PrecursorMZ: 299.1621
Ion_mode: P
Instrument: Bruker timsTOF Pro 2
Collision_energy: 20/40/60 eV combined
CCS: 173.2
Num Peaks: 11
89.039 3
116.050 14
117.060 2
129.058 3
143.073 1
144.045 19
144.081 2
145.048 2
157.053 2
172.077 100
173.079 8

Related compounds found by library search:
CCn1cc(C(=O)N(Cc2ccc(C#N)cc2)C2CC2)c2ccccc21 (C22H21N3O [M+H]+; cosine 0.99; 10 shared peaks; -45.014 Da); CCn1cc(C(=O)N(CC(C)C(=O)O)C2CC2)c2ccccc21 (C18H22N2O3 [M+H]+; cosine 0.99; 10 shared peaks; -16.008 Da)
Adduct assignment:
[M+H]+
Elemental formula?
C15H18N6O
Elucidated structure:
CCn1cc(C(=O)Nc2nc(N(C)C)n[nH]2)c2ccccc21
